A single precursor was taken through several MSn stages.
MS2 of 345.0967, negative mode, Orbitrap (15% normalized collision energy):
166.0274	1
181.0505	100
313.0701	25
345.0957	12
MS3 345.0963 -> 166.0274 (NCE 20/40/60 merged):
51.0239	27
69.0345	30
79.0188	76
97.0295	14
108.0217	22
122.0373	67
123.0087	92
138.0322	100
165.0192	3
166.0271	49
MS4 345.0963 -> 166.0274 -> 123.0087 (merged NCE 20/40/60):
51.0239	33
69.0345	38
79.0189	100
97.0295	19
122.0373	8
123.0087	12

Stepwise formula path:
C18H17O7- -(C10H11O3)-> C8H6O4- -(C2H3O)-> C6H3O3-
1. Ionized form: [M-H]-
2. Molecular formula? C18H18O7
3. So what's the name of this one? Monomethylsulochrin
4. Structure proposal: O=C(c1c(O)cc(C)cc1OC)c1c(OC)cc(O)cc1C(=O)OC
